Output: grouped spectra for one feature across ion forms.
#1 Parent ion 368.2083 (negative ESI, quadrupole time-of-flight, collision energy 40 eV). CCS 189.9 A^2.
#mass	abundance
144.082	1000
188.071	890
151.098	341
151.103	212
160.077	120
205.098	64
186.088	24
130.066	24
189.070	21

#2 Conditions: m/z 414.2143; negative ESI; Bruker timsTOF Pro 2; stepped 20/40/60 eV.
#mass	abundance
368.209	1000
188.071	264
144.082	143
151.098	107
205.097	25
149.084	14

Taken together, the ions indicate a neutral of 369.2156 from 368.2083 as [M-H]-; 369.2161 from 414.2143 as [M+HCOO]-.
formula	C20H27N5O2
fragments	from the [M-H]- precursor, 205.098 C11H13N2O2-, 188.071 C11H10NO2-, 160.077 C10H10NO-, 151.098 C7H11N4-, 144.082 C10H10N-
smiles	CCn1cnnc1C1CCN(C(=O)CNC(=O)c2cc(C)cc(C)c2)CC1
